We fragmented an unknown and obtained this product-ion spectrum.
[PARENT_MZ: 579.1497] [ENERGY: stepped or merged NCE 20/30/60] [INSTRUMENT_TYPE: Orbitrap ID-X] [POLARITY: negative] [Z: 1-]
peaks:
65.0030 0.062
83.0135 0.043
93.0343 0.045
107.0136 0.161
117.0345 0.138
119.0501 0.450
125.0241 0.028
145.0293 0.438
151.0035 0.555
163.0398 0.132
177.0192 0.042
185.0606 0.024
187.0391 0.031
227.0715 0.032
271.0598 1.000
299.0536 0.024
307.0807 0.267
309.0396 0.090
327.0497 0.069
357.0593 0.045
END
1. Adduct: [M-H]-
2. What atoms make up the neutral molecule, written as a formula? C30H28O12
3. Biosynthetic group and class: Shikimates and Phenylpropanoids > Flavonoids > Flavanones
4. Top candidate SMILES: O=C(C=Cc1ccc(O)cc1)OC1C(O)C(CO)OC(Oc2cc(O)c3c(c2)OC(c2ccc(O)cc2)CC3=O)C1O
5. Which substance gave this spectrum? 7-[3-O-(4-Hydroxycinnamoyl)-beta-D-glucopyranosyloxy]-4',5-dihydroxyflavanone
6. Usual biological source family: Euphorbiaceae
